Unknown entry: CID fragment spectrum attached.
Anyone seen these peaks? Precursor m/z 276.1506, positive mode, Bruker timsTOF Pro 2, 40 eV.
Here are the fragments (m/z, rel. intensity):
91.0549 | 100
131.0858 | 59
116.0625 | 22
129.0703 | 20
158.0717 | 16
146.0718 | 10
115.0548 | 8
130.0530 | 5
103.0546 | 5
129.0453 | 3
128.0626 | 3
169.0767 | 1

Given [M+H]+, one obtains M = 276.1506 - 1.0073 = 275.1433 Da.
Within 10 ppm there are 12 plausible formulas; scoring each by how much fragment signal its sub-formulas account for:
C15H18FN3O -0.2 ppm, 100%
C18H17N3 +3.9 ppm, 100%
C15H21N3S -8.3 ppm, 100%
Rather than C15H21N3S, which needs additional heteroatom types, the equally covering C18H17N3 is selected (+3.9 ppm, RDBE 12).
Top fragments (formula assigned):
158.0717 C9H8N3+, loss of C9H10
146.0718 C8H8N3+, loss of C10H10
131.0858 C10H11+, loss of C8H7N3
129.0703 C10H9+, loss of C8H9N3
116.0625 C9H8+, loss of C9H10N3
115.0548 C9H7+, loss of C9H11N3
91.0549 C7H7+, loss of C11H11N3; benzyl/tropylium
Which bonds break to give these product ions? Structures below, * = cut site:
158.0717 *C(*)Nc1ncnc2ccccc12
146.0718 *Nc1ncnc2ccccc12
131.0858 *C(c1ccccc1)C1CC1
129.0703 *C(c1ccccc1)C1CC1
Assigned: N-[cyclopropyl(phenyl)methyl]quinazolin-4-amine / C18H17N3 / c1ccc(C(Nc2ncnc3ccccc23)C2CC2)cc1
